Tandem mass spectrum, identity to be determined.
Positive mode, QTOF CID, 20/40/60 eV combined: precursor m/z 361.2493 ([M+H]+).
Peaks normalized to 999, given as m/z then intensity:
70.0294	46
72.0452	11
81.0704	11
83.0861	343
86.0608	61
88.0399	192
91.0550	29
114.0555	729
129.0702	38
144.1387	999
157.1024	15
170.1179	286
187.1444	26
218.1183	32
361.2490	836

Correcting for [M+H]+, the parent compound comes out at 361.2493 - 1.0073 = 360.2420 Da.
Candidate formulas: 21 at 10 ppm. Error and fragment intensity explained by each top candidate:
C18H33FN2O4 -1.1 ppm, 92%
C21H32N2O3 +2.0 ppm, 94%
C15H33N6O2P +4.9 ppm, 93%
C14H29FN8O2 +6.3 ppm, 92%
Parsimony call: C21H32N2O3 (+2.0 ppm, RDBE 7) beats C15H33N6O2P, which covers the fragments equally but needs more heteroatom kinds.
Top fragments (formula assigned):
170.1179 C9H16NO2+, loss of C12H17NO
144.1387 C8H18NO+, loss of C13H15NO2
114.0555 C5H8NO2+, loss of C16H25NO
88.0399 C3H6NO2+, loss of C18H27NO
86.0608 C4H8NO+, loss of C17H25NO2
83.0861 C6H11+, loss of C15H22N2O3
70.0294 C3H4NO+, loss of C18H29NO2
Record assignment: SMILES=CC(C)CC1COCCN1C(=O)NCC1(c2ccccc2)CCOCC1; formula=C21H32N2O3
